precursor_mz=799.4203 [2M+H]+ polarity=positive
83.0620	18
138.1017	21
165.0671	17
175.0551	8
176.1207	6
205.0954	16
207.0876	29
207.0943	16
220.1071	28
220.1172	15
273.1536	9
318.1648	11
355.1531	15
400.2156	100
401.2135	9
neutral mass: 399.2071
formula: C21H26FN5O2
fragments: 207.0876 C9H11N4O2+; 138.1017 C7H12N3+; 83.0620 C4H7N2+
smiles: CCN1C(=O)CC(C(=O)N2CCN(c3cccc(F)c3)CC2)C1c1nccn1C
instrument: Bruker timsTOF Pro 2
collision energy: 60 eV
ccs: 274.7
